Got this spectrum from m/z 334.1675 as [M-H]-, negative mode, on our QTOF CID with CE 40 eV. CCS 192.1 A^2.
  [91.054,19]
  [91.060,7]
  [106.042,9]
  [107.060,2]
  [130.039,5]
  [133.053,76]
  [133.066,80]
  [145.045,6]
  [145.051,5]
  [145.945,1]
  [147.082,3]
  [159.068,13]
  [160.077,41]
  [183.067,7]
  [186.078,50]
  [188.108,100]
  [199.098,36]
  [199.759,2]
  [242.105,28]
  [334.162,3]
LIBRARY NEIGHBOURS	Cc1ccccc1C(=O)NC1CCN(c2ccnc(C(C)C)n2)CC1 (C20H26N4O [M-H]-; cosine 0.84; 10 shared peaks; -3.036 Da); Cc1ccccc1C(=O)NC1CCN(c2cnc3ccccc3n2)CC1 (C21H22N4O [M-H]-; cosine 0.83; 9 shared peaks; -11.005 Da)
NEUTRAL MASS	335.1746
CANDIDATE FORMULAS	C19H21N5O (+0.5 ppm), C13H26ClF4N3 (-1.1 ppm), C13H23F2N5O3 (-6.3 ppm); 29 CHNOPSFCl formulas within 10 ppm
FORMULA	C19H21N5O
FRAGMENTS	183.067 C10H7N4-, 145.051 C7H5N4-, 130.039 C7H4N3-, 91.054 C7H7-
GROUPS	amide, nitrile, benzene ring, piperidine, pyrimidine
SMILES	Cc1cc(C#N)nc(N2CCC(NC(=O)c3ccccc3C)CC2)n1
NAME	N-[1-(4-cyano-6-methylpyrimidin-2-yl)piperidin-4-yl]-2-methylbenzamide
